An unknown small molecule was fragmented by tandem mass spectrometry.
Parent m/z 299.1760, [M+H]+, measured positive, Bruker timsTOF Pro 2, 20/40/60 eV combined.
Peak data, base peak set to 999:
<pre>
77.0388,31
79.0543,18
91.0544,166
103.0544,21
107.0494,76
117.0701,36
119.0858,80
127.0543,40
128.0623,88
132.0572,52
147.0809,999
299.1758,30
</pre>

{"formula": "C18H22N2O2", "name": "1-cyano-N-[2-(2,3-dihydro-1-benzofuran-5-yl)ethyl]cyclohexane-1-carboxamide", "smiles": "N#CC1(C(=O)NCCc2ccc3c(c2)CCO3)CCCCC1"}
